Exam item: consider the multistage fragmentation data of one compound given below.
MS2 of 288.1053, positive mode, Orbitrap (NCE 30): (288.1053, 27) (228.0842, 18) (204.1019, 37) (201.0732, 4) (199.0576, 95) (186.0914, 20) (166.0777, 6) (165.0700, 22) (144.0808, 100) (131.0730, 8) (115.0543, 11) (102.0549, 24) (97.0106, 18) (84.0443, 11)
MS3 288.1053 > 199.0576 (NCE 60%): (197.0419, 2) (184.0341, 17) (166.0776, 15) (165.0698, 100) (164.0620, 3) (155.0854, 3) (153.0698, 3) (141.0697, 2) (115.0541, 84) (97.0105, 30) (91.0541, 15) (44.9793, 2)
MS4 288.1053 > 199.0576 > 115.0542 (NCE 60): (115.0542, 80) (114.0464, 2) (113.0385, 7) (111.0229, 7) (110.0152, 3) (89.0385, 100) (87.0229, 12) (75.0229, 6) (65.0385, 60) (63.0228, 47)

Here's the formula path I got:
C16H18NO2S+ -(C3H7NO2)-> C13H11S+ -(C4H4S)-> C9H7+
1. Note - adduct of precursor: [M+H]+
2. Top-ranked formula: C16H17NO2S
3. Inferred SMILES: O=C(O)CCN1CCc2ccccc2C1c1cccs1
